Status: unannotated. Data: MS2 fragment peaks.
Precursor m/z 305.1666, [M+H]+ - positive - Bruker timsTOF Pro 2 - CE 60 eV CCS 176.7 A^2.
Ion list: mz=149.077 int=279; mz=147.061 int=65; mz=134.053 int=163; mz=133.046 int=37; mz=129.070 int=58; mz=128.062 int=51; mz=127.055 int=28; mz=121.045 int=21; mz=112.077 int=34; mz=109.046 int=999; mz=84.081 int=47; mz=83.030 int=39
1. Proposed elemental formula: C17H21FN2O2
2. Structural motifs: amide; lactam; benzene ring; aryl fluoride
3. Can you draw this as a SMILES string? CN1C(=O)CCCC1C(=O)NC1CCCc2cc(F)ccc21
